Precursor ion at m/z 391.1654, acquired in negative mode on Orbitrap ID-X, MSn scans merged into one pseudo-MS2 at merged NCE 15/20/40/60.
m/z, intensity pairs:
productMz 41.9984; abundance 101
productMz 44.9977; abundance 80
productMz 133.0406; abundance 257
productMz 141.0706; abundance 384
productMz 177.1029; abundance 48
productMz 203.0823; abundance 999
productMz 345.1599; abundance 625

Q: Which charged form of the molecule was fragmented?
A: [M+HCOO]-
Q: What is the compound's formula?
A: C22H22N2O2
Q: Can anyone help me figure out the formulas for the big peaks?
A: 345.1599 C22H21N2O2-, 203.0823 C11H11N2O2-, 177.1029 C10H13N2O-, 141.0706 C11H9-, 133.0406 C7H5N2O-, 41.9984 CNO-
Q: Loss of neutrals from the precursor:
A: CH2O2 (formic acid from the adduct) to 345.1599
Q: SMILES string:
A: c1cc(NC(=O)Cc2cccc3ccccc23)cc(NC(=O)C(C)C)c1
